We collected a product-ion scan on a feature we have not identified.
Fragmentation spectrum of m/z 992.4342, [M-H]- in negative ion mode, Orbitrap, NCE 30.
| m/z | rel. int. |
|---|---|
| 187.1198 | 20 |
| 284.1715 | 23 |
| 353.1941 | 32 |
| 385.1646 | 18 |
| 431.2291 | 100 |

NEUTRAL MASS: 993.4412
PRECURSOR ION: C43H66N11O12S2-
FRAGMENTS: 187.1198 C7H15N4O2-
FORMULA: C43H67N11O12S2
RDBE: 16
CLASS: Amino acids, peptides, and analogues
NP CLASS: Amino acids and Peptides; Oligopeptides; Cyclic peptides
GROUPS: amide; lactam; alcohol; primary amine; benzene ring; pyrrolidine
NAME: Atosiban
SMILES: CCOc1ccc(CC2NC(=O)CCSSCC(C(=O)N3CCCC3C(=O)NC(CCCN)C(=O)NCC(N)=O)NC(=O)C(CC(N)=O)NC(=O)C(C(C)O)NC(=O)C(C(C)CC)NC2=O)cc1
